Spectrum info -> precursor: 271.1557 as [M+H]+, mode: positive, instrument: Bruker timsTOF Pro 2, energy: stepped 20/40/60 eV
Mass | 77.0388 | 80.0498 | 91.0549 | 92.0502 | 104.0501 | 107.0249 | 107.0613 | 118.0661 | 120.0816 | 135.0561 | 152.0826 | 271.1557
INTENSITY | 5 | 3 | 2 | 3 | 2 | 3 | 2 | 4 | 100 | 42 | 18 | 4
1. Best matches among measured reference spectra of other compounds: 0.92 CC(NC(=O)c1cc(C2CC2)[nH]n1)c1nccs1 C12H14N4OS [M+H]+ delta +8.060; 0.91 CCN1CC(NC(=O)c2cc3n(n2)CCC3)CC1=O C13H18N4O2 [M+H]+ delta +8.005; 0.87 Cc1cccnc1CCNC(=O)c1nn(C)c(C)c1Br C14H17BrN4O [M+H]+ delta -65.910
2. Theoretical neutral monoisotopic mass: 270.1481
3. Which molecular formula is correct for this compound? C15H18N4O
4. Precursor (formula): C15H19N4O+
5. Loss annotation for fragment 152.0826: C8H9N
6. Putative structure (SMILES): Cc1cnccc1CCNC(=O)c1cn2c(n1)CCC2
